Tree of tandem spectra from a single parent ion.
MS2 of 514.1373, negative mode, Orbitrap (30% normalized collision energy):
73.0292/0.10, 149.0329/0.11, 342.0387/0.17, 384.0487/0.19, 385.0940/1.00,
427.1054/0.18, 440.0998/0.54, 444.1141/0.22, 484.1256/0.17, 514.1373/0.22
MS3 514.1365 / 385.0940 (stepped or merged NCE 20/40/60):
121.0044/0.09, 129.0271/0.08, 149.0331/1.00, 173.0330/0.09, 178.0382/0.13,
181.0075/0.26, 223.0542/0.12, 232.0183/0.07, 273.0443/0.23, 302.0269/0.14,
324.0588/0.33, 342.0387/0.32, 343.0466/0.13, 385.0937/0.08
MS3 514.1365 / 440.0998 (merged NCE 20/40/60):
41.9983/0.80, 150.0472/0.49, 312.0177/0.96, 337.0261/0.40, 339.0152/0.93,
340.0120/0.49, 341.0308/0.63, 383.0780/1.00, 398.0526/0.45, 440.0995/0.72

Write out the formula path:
C21H23F3N5O5S-, minus FH7O3 gives C21H16F2N5O2S-
adduct	[M-H]-
formula	C21H24F3N5O5S
smiles	Cc1[nH]nc(C(F)(F)F)c1Cc1sc2c(c1C(=O)N1CC(C)(O)CO1)c(=O)n(C)c(=O)n2C(C)C
